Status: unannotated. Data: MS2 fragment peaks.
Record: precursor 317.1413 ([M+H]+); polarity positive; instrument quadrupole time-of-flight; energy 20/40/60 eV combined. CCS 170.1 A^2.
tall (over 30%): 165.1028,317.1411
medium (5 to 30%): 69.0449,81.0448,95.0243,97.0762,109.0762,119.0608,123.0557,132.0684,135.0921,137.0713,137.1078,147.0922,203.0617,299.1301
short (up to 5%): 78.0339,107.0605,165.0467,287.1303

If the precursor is [M+H]+, then M = 317.1413 - 1.0073 = 316.1340 Da.
Neutral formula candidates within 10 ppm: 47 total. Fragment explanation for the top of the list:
C17H21N2O2P -0.1 ppm, 100%
C18H21ClN2O -0.7 ppm, 100%
C16H17FN4O2 +1.5 ppm, 100%
C19H16N4O +5.1 ppm, 100%
C9H14F2N10O +6.4 ppm, 100%
C16H17FN4O2 and C19H16N4O tie on the fragments. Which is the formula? C16H17FN4O2 (+1.5 ppm, RDBE 10).
Can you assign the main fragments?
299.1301 C16H16FN4O+, loss of water (H2O)
165.1028 C9H13N2O+, loss of C7H5FN2O
147.0922 C9H11N2+, loss of C7H7FN2O2
137.0713 C7H9N2O+, loss of C9H9FN2O
123.0557 C6H7N2O+, loss of C10H11FN2O
ID: CCn1ccnc1C1OCCC1Nc1nc2cc(F)ccc2o1  FORMULA: C16H17FN4O2
